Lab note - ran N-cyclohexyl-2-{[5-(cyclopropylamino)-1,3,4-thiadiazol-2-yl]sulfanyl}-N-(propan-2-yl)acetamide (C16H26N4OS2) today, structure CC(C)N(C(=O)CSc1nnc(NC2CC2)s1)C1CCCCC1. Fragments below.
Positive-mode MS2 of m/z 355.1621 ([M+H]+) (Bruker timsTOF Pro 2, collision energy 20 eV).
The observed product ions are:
138.067   0.04
142.160   0.16
214.011   1.00
273.085   0.10
355.162   0.36
CCS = 189.0
